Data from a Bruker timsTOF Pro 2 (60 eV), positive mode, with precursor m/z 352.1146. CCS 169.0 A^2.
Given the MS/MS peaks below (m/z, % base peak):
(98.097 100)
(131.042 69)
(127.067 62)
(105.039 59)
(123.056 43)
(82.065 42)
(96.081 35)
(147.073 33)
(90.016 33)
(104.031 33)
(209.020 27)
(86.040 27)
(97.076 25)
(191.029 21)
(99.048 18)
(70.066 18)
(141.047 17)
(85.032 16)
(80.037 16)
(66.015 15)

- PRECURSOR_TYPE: [M+H]+
- Composition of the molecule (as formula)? C13H19F2N3O4S
- rdbe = 5
- Which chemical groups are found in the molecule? carboxylic acid, sulfonamide, piperidine, pyrazole
- SMILES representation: Cn1nc(C)c(C(F)F)c1S(=O)(=O)N1CCCC(C)C1C(=O)O
- Any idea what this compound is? 1-{[4-(difluoromethyl)-1,3-dimethyl-1H-pyrazol-5-yl]sulfonyl}-3-methylpiperidine-2-carboxylic acid
